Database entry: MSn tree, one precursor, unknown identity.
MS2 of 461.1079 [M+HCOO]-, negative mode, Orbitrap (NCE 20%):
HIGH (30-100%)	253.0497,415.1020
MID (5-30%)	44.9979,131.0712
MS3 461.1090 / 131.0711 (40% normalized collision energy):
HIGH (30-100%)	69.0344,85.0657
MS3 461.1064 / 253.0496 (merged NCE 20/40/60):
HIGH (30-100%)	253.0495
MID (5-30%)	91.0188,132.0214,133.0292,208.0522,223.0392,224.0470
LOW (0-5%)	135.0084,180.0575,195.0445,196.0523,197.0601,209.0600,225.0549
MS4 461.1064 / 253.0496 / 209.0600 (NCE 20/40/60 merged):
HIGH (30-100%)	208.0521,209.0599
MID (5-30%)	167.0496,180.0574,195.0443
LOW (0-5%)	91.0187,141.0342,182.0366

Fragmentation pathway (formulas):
C22H21O11-, minus C16H10O8 gives C6H11O3-
C22H21O11-, minus C7H12O7 gives C15H9O4-, minus CO2 gives C14H9O2-
FORMULA	C21H20O9
NP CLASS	Shikimates and Phenylpropanoids / Isoflavonoids / Isoflavones
SMILES	O=c1c(-c2ccc(O)cc2)coc2cc(OC3OC(CO)C(O)C(O)C3O)ccc12
NAME	Daidzin
MAIN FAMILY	Fabaceae
